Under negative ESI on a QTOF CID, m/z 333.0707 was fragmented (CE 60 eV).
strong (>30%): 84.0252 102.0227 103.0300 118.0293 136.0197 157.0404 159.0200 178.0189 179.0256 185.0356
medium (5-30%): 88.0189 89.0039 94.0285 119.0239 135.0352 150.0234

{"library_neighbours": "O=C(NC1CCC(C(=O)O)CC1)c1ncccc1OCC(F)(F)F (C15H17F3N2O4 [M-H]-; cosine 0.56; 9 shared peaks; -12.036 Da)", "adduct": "[M-H]-", "candidate_formulas": "C27H10 (-0.8 ppm), C13H13F3N2O5 (+1.0 ppm), C10H18Cl2F2N4O2 (+1.5 ppm), C12H18ClF3O5 (-4.5 ppm), C19H11FN2O3 (+7.8 ppm); 100 CHNOPSFCl formulas within 10 ppm", "formula": "C13H13F3N2O5", "fragments": "185.0356 C10H5N2O2-; 178.0189 C8H3FN2O2-; 159.0200 C8H3N2O2-; 157.0404 C9H5N2O-; 103.0300 C6H3N2-", "groups": "carboxylic acid; amide; pyridine; morpholine; trifluoromethyl", "smiles": "O=C(O)C1CN(C(=O)c2ncccc2OCC(F)(F)F)CCO1"}
